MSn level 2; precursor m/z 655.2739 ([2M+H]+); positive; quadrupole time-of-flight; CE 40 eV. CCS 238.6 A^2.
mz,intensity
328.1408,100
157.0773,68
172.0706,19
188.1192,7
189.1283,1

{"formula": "C16H17N5O3", "precursor_ion": "C32H35N10O6+", "smiles": "C1NC(=O)N(CC(=O)N(C)Cc2cc(-c3ccccc3)[nH]n2)C1=O"}
